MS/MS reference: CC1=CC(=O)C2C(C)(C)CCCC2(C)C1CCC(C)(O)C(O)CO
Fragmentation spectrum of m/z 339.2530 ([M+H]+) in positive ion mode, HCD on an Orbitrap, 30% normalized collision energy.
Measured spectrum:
mz: 321.2432 303.2325 291.2325 285.2226 219.1746 205.1588 187.1477 161.1321 151.1113 137.0958 135.0802 133.1009 123.1165 121.1008 109.1008 107.0852 95.0852 81.0694 69.0695
Relative intensity: 43 14 15 13 100 33 14 18 16 33 39 19 19 17 24 22 21 13 14
